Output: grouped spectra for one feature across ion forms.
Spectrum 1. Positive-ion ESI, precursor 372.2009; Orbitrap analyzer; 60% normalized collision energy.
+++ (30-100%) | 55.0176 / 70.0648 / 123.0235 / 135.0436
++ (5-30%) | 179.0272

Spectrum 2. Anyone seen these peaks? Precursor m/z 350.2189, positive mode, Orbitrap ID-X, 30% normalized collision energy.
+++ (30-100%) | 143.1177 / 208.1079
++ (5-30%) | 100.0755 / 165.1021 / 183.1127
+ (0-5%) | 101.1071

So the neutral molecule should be 349.2117 from 372.2009 as [M+Na]+, 349.2116 from 350.2189 as [M+H]+.
formula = C17H27N5O3
fragments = from the [M+Na]+ precursor, 70.0648 C4H8N+; 55.0176 C3H3O+
smiles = CCc1n[nH]c(=O)c(CNC(=O)N2CCCN(C(C)=O)CC2)c1CC
